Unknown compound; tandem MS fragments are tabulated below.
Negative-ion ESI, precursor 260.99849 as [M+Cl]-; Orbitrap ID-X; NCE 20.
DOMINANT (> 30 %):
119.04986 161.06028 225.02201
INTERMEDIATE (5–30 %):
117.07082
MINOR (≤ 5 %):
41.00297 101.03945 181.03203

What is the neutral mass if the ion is [M+Cl]-? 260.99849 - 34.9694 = 226.0291 Da.
Candidates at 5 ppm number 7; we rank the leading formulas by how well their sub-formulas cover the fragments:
C10H10O4S -3.9 ppm, 100%
C8H12F2OS2 -3.0 ppm, 55%
C13H7ClN2 -3.0 ppm, 54%
C11H11FS2 +2.1 ppm, 5%
The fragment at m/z 161.06028 argues against C8H12F2OS2, since only C10H10O4S gives a fit, namely C10H9O2-.
The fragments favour C10H10O4S (-3.9 ppm; RDBE 6).
Reading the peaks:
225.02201 C10H9O4S-, loss of hydrogen chloride (ClH)
161.06028 C10H9O2-, loss of ClHO2S
119.04986 C8H7O-, loss of C2H3ClO3S
117.07082 C9H9-, loss of CHClO4S
41.00297 C2HO-, loss of C8H9ClO3S
Annotation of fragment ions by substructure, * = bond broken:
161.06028 *CC(CC(=O)O)c1ccccc1*
Confirmed: O=C(O)CC1CS(=O)(=O)c2ccccc21 (C10H10O4S).
